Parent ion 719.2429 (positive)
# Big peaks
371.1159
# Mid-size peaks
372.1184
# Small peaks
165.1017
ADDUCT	[2M+Na]+
NEUTRAL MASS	348.1256
FORMULA	C16H20N4O3S
SMILES	O=C(O)CCC1CCCN(C(=O)c2cn(Cc3cccs3)nn2)C1
INSTRUMENT	Bruker timsTOF Pro 2
COLLISION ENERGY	20/40/60 eV combined
CCS	258.8
